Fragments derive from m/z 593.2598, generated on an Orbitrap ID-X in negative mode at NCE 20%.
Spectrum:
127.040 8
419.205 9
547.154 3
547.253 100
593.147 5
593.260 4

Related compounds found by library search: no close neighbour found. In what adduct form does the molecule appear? [M+HCOO]-. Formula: C29H40O10. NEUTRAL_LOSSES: CH2O2 (formic acid from the adduct) to 547.253. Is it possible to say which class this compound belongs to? Steroids and steroid derivatives / Steroid lactones. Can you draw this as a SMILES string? CC1CC(O)C2(O)OC3CC4(C=O)C(CCC5C4CCC4(C)C(O)(C6=CC(=O)OC6)CCC54O)CC3OC2O1.
